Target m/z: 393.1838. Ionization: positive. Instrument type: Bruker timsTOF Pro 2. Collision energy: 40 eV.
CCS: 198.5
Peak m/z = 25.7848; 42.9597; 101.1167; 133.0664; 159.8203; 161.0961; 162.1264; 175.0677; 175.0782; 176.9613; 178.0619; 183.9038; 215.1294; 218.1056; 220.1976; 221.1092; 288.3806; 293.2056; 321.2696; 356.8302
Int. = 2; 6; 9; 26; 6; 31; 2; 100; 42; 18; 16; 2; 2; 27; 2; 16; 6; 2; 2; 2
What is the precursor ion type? [M+H]+
Empirical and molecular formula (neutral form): C21H21FN6O
Assigned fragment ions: 221.1092 C12H14FN2O+, 175.0782 C11H10FN+, 175.0677 C10H8FN2+
Propose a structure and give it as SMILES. Cc1nc2c(C#N)cnn2c(C)c1CCC(=O)N1CCN(C)c2cc(F)ccc21
